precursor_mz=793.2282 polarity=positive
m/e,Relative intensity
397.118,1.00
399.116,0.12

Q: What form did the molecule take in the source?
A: [2M+H]+
Q: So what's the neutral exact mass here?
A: 396.1102
Q: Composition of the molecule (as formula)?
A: C19H17ClN6O2
Q: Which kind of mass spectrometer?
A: Bruker timsTOF Pro 2
Q: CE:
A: 20 eV
Q: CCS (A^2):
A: 279.3
